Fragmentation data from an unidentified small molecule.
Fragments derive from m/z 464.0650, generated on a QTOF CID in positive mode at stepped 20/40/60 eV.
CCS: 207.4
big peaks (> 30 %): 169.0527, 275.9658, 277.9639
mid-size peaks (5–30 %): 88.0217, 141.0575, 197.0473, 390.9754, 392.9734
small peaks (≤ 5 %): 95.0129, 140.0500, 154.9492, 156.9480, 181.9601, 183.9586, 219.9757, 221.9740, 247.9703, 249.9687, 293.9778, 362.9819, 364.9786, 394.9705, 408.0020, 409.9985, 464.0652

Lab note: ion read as [M+H]+, so M = 464.0650 - 1.0073 = 463.0577 Da.
Elemental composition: C20H22BrN3O3S, +2.6 ppm, RDBE 11.
My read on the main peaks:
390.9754 C16H12BrN2O3S+, loss of C4H11N
275.9658 C12H7BrNO2+, loss of C8H16N2OS
197.0473 C12H7NO2+, loss of C8H16BrN2OS
169.0527 C11H7NO+, loss of C9H16BrN2O2S
88.0217 C3H6NS+, loss of C17H17BrN2O3
Matched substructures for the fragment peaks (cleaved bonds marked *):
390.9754 *C(=O)C1CSCN1C(=O)c1ccc(Oc2cccc(Br)c2)nc1
275.9658 *C(=O)c1ccc(Oc2cccc(Br)c2)nc1
197.0473 *C(=O)c1ccc(Oc2cccc(*)c2)nc1
169.0527 *c1ccc(Oc2cccc(*)c2)nc1
Structure: CC(C)(C)NC(=O)C1CSCN1C(=O)c1ccc(Oc2cccc(Br)c2)nc1 (C20H22BrN3O3S).
